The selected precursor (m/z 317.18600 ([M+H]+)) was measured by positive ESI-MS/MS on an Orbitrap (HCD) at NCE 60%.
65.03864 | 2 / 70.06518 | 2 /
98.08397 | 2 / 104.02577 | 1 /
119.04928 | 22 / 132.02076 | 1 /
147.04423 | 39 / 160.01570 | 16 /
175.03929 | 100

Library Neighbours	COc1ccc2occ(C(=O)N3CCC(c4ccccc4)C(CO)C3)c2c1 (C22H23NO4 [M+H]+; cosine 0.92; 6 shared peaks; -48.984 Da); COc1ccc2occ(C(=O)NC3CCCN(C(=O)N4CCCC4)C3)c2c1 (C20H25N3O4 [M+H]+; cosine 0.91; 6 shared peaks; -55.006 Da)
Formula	C18H24N2O3
Fragments	175.03929 C10H7O3+; 147.04423 C9H7O2+; 119.04928 C8H7O+
Smiles	COc1ccc2occ(C(=O)N3CCN(C)CC3C(C)C)c2c1
